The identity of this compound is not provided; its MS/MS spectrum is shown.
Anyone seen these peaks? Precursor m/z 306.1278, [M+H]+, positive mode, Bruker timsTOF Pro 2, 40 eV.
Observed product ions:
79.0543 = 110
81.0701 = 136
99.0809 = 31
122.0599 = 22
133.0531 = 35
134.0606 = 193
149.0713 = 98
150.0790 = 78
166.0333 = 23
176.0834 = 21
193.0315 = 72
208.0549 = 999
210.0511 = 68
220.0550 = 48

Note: [M+H]+ assumed; M = 306.1278 - 1.0073 = 305.1205 Da.
Candidates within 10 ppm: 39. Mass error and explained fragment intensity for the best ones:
C8H19N9S2 +0.1 ppm, 95%
C15H19N3O2S +2.4 ppm, 100%
C13H24NO3PS -3.0 ppm, 96%
C12H17F2N3O4 +5.9 ppm, 97%
C8H16FN9OS +7.4 ppm, 97%
The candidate C15H19N3O2S wins on explained fragment intensity; error +2.4 ppm, RDBE 8.
MS2 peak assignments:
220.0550 C10H10N3OS+, loss of C5H10O
208.0549 C9H10N3OS+, loss of C6H10O
99.0809 C6H11O+, loss of C9H9N3OS
81.0701 C6H9+, loss of C9H11N3O2S
79.0543 C6H7+, loss of C9H13N3O2S
Thus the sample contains 5-(4-methoxyphenyl)-3-{[(oxan-2-yl)methyl]sulfanyl}-1H-1,2,4-triazole (C15H19N3O2S), drawn as COc1ccc(-c2nc(SCC3CCCCO3)n[nH]2)cc1.
